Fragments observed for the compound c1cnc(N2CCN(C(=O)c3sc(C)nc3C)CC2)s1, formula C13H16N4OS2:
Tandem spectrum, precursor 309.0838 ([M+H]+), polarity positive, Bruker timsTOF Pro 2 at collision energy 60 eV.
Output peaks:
#mass	Abundance [%]	label
112.022	100	C5H6NS+
70.996	72
140.017	23	C6H6NOS+
